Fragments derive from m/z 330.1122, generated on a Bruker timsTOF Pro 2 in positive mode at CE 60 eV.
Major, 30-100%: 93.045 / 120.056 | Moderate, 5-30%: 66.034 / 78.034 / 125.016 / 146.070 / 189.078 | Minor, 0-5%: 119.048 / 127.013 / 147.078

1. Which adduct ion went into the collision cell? [M+H]+
2. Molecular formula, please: C16H16ClN5O
3. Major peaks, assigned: 146.070 C8H8N3+, 125.016 C7H6Cl+, 120.056 C6H6N3+
4. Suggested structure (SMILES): CC(NC(=O)NCc1ccc(Cl)cc1)c1nnc2ccccn12
